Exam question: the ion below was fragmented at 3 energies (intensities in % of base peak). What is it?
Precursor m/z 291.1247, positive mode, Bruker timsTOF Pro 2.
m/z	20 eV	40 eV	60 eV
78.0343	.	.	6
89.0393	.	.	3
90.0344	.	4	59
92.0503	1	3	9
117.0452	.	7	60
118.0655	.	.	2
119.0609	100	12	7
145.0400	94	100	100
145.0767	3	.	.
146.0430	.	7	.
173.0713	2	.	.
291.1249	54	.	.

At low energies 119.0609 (C7H7N2+) dominates the spectrum; 145.0400 (C8H5N2O+) does so at high energies.
Adduct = [M+H]+
Fragments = 145.0400 C8H5N2O+; 119.0609 C7H7N2+; 117.0452 C7H5N2+
Formula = C17H14N4O
Smiles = Cn1ccc2ccc(NC(=O)c3cnn4ccccc34)cc21
